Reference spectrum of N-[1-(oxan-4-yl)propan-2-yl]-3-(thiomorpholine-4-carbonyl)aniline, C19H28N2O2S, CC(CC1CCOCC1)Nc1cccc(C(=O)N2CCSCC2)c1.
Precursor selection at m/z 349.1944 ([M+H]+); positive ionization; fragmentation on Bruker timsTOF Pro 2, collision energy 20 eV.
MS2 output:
# abundant, 30-100%
246.1496 [C15H20NO2+] 349.1949 [C19H29N2O2S+]
# less abundant, 5-30%
120.0447 [C7H6NO+] 127.1122 [C8H15O+] 223.0907 [C11H15N2OS+]
